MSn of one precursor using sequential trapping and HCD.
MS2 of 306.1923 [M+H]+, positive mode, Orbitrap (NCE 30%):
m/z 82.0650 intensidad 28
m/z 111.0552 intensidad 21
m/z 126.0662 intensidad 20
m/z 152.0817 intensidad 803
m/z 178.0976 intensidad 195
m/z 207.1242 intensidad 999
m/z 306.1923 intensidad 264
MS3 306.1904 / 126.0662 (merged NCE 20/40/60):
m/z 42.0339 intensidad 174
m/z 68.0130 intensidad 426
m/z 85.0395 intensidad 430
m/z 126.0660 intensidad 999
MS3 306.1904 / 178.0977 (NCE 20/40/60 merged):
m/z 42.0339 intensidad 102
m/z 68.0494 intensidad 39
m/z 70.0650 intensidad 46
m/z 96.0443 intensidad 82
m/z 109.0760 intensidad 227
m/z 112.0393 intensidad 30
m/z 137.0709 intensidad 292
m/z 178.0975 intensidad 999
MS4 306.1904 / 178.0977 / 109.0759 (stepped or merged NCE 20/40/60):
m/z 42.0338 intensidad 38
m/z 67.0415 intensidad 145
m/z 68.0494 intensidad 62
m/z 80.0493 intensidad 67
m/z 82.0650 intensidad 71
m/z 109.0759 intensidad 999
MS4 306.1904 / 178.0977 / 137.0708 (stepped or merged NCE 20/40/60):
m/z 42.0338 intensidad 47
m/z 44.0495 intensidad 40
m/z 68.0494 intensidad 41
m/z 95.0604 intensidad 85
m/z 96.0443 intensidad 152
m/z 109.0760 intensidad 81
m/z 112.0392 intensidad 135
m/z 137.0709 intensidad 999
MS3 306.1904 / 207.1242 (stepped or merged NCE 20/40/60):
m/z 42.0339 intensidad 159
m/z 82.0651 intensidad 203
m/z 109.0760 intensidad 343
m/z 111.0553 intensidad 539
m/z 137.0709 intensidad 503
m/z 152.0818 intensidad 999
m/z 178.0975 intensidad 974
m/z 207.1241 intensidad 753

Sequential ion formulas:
C15H24N5O2+, minus C10H16N2O gives C5H8N3O+
C15H24N5O2+, minus C6H12N2O gives C9H12N3O+, minus C3H3NO gives C6H9N2+
C15H24N5O2+, minus C6H12N2O gives C9H12N3O+, minus C2H3N gives C7H9N2O+
C15H24N5O2+, minus C5H9NO gives C10H15N4O+
formula: C15H23N5O2
smiles: COc1cc(N2CCN(CC(=O)N3CCCC3)CC2)ncn1
